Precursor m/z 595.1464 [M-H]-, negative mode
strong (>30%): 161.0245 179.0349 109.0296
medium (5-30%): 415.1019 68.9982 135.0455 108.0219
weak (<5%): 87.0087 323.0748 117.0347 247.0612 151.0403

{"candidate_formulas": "C30H28O13 (+1.1 ppm), C25H33N4O7PS2 (+1.4 ppm), C20H26ClF4N10O3P (-2.5 ppm); 462 CHNOPSFCl formulas within 5 ppm", "formula": "C30H28O13", "fragments": "415.1019 C21H19O9-, 179.0349 C9H7O4-, 161.0245 C9H5O3-, 109.0296 C6H5O2-, 68.9982 C3HO2-", "class": "Lipids and lipid-like molecules > Saccharolipids", "smiles": "C1(O)(C=CC(=O)OC2C(O)C(COC(=O)C=CC3(O)C=CC(=O)C=C3)OC(Oc3ccc(O)cc3)C2O)C=CC(=O)C=C1", "instrument": "Orbitrap ID-X", "collision_energy": "NCE 30"}
